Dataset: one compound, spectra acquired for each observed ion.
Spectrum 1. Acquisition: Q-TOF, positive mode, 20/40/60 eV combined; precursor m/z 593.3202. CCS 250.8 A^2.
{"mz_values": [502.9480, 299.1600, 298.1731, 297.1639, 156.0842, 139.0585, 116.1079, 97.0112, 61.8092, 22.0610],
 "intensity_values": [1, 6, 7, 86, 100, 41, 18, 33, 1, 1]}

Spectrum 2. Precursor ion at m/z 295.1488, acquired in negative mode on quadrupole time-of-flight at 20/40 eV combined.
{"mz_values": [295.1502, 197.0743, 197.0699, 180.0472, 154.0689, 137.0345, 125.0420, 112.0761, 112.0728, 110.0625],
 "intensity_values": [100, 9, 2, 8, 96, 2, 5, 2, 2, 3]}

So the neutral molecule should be 296.1565 from 593.3202 as [2M+H]+, 296.1561 from 295.1488 as [M-H]-.
What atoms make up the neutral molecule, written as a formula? C15H24N2O2S. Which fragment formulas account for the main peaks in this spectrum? from the [2M+H]+ precursor, 156.0842 C8H14NS+; 139.0585 C8H11S+; 116.1079 C6H14NO+; 97.0112 C5H5S+. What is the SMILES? CC(CNC(=O)NC1CCC(O)CC1)Cc1cccs1. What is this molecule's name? 1-(4-hydroxycyclohexyl)-3-[2-methyl-3-(thiophen-2-yl)propyl]urea.
